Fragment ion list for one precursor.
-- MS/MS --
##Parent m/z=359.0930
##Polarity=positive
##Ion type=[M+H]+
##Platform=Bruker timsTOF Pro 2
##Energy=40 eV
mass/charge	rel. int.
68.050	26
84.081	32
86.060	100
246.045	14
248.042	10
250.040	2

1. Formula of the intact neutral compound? C16H20Cl2N2O3
2. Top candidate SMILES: O=C(C1CC(O)CN1)N1CCCC(Oc2ccc(Cl)c(Cl)c2)C1
